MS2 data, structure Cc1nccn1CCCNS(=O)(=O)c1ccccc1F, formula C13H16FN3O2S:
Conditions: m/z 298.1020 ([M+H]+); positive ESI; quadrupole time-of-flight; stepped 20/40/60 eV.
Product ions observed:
> 74.0155;3%
> 75.0232;9%
> 81.0450;4%
> 82.0529;7%
> 83.0608;20%
> 95.0295;51%
> 96.0682;3%
> 111.0245;5%
> 123.0357;6%
> 158.9917;49%
> 188.0181;12%
> 216.0491;5%
> 298.1026;100%
Ion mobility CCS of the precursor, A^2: 161.1
